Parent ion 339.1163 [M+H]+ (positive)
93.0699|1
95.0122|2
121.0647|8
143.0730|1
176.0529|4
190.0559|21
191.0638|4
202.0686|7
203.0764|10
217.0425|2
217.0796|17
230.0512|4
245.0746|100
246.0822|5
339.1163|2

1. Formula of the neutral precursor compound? C19H18N2O2S
2. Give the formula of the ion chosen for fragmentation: C19H19N2O2S+
3. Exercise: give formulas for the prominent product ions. 246.0822 C13H14N2OS+; 245.0746 C13H13N2OS+; 230.0512 C12H10N2OS+; 217.0796 C12H13N2S+; 191.0638 C10H11N2S+; 190.0559 C10H10N2S+; 176.0529 C10H10NS+; 121.0647 C8H9O+
4. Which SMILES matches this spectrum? Cc1nc(-c2ccc(NC(=O)C(C)Oc3ccccc3)cc2)cs1
5. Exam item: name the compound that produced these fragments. N-[4-(2-methyl-1,3-thiazol-4-yl)phenyl]-2-phenoxypropanamide
6. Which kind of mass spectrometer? Orbitrap ID-X
7. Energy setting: 45% (normalized)
